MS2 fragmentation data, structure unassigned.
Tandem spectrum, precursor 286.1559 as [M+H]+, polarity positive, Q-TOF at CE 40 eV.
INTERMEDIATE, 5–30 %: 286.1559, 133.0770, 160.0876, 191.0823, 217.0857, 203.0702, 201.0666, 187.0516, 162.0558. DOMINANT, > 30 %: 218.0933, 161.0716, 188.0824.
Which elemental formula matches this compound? C16H19N3O2. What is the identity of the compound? 4-(1,3-dioxaindan-5-yl)-5-cyclopentyl-2-methyl-2,3-dihydro-1H-pyrazol-3-imine. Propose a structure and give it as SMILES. Cn1[nH]c(C2CCCC2)c(-c2ccc3c(c2)OCO3)c1=N.
